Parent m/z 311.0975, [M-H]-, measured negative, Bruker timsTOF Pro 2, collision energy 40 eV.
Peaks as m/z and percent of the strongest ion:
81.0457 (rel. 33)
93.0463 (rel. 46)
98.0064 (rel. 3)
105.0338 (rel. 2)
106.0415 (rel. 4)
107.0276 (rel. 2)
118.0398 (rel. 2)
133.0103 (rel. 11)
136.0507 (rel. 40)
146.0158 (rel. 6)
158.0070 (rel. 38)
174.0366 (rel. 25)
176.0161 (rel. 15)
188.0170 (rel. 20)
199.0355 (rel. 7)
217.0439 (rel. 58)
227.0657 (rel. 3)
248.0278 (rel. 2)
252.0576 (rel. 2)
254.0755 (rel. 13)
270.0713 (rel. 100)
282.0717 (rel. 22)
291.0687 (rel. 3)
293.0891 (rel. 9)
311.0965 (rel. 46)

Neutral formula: C16H16N4OS
For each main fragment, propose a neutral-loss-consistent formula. 293.0891 C16H13N4S-, 282.0717 C15H12N3OS-, 217.0439 C11H9N2OS-, 188.0170 C10H6NOS-, 158.0070 C9H4NS-, 136.0507 C6H6N3O-, 93.0463 C5H5N2-, 81.0457 C4H5N2-
Assigned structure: Cc1nc(-c2ccc(C(=O)NCCc3ncc[nH]3)cc2)cs1
